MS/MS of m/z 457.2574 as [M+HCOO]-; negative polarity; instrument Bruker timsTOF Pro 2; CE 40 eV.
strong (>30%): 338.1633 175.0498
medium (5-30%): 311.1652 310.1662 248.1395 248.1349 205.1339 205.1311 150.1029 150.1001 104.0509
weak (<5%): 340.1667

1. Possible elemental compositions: C22H32N6O2 (+1.3 ppm), C21H42ClFO2S (+3.4 ppm), C19H42ClN2O3P (-7.2 ppm), C16H37FN6O3S (-9.7 ppm); 54 CHNOPSFCl formulas within 10 ppm
2. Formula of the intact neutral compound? C22H32N6O2
3. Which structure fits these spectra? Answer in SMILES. CCN(CC)C(=O)C(NC(=O)NCCc1nnc2n1CCCCC2)c1ccccc1
